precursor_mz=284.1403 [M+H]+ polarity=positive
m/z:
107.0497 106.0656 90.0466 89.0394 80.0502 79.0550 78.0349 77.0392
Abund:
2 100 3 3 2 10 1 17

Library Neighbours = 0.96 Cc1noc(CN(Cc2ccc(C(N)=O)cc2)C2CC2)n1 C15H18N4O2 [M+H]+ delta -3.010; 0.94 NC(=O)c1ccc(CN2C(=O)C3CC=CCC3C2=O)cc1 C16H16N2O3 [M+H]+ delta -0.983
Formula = C16H17N3O2
Fragments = 106.0656 C7H8N+; 79.0550 C6H7+; 77.0392 C6H5+
Diagnostic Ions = 77.0392 = phenyl
Rdbe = 10
Smiles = n1(Cc2ccc(C(N)=O)cc2)cnc(C2CCC2)cc1=O
Instrument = Bruker timsTOF Pro 2
Collision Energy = 60 eV
Ccs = 176.1
